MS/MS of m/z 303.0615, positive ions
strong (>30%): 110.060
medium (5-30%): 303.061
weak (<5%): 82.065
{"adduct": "[M+H]+", "formula": "C12H12F2N2O3S", "fragments": "110.060 C6H8NO+", "rdbe": "7", "smiles": "CCc1cnc(CNS(=O)(=O)c2ccc(F)cc2F)o1", "name": "N-[(5-ethyl-1,3-oxazol-2-yl)methyl]-2,4-difluorobenzene-1-sulfonamide", "instrument": "Bruker timsTOF Pro 2", "collision_energy": "20 eV", "ccs": "162.5"}
